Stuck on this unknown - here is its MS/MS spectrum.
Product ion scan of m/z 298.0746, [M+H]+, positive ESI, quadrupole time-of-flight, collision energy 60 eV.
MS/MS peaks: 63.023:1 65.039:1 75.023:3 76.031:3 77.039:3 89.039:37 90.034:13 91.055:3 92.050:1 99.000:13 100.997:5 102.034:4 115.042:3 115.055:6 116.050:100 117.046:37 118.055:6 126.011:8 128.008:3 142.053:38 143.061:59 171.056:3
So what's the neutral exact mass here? 297.0669
Give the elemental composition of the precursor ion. C16H13ClN3O+
What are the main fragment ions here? 143.061 C9H7N2+; 142.053 C9H6N2+; 126.011 C6H5ClN+; 90.034 C6H4N+; 89.039 C7H5+
Looking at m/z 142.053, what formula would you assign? C9H6N2+
Single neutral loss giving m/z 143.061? C7H6ClNO
Do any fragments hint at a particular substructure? 77.039 = phenyl
State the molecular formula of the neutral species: C16H12ClN3O
Q: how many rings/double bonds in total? 12
What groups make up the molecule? amide, benzene ring, pyrazole, aryl chloride
Assigned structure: O=C(Nc1ccccc1Cl)c1cccc(-n2cccn2)c1
Can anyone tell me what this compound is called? N-(2-chlorophenyl)-3-(1H-pyrazol-1-yl)benzamide
